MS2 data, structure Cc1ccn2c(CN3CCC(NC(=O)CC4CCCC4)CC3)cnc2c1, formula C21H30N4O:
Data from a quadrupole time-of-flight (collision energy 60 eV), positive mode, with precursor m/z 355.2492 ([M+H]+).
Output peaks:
180.1391 | 27 C11H18NO+
145.0769 | 999 C9H9N2+
133.0771 | 367 C8H9N2+
92.0506 | 103 C6H6N+
83.0867 | 21 C6H11+
70.0666 | 23 C4H8N+
